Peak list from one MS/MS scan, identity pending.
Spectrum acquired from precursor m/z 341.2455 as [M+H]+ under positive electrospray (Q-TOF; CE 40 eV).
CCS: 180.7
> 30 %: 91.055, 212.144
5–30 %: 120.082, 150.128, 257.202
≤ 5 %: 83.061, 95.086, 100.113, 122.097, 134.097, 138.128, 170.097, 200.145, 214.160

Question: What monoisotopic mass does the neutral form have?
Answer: 340.2375
Question: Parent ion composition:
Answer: C19H29N6+
Question: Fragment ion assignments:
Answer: 257.202 C17H25N2+, 212.144 C15H18N+, 170.097 C12H12N+, 150.128 C10H16N+, 138.128 C9H16N+, 134.097 C9H12N+, 120.082 C8H10N+, 91.055 C7H7+
Question: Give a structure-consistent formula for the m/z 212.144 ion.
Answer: C15H18N+
Question: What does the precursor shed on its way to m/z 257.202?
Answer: C2H4N4
Question: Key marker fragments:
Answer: 91.055 = benzyl/tropylium
Question: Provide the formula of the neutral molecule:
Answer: C19H28N6
Question: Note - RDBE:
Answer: 9
Question: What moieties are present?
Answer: secondary amine, tertiary amine, benzene ring, pyrrolidine
Question: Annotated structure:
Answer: CC(NC1CCCC2CN(Cc3ccccc3)CC21)c1nnnn1C
